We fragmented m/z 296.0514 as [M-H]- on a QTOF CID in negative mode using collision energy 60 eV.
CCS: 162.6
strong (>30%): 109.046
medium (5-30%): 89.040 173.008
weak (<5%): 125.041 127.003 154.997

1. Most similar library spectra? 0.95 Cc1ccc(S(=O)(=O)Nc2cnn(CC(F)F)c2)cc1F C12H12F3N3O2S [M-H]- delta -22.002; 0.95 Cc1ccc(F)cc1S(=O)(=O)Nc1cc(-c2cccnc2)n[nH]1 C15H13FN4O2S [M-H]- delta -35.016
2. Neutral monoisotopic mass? 297.0583
3. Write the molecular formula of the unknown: C12H12FN3O3S
4. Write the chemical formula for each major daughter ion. 173.008 C7H6FO2S-; 109.046 C7H6F-; 89.040 C7H5-
5. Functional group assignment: methoxy, sulfonamide, benzene ring, aryl fluoride
6. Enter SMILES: COc1ccc(NS(=O)(=O)c2ccc(F)cc2C)nn1
7. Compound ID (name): 4-fluoro-N-(6-methoxypyridazin-3-yl)-2-methylbenzene-1-sulfonamide
